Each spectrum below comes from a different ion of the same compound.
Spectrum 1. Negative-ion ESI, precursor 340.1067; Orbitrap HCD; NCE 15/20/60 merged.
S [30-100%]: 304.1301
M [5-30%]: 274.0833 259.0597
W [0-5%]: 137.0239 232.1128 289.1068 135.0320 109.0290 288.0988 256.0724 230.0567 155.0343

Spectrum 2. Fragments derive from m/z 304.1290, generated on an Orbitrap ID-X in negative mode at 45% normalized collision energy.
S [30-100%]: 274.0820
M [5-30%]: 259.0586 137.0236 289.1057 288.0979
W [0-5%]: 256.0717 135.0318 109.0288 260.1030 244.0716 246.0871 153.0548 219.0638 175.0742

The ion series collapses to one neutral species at 305.1373 from 340.1067 as [M+Cl]-; 305.1363 from 304.1290 as [M-H]-.
Question: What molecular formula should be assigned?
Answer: C15H19N3O4
Question: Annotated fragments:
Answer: from the [M+Cl]- precursor, 304.1301 C15H18N3O4-; 274.0833 C13H12N3O4-
Question: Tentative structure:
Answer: COc1cc(C(=O)Nc2cc(C)nn2C)cc(OC)c1OC
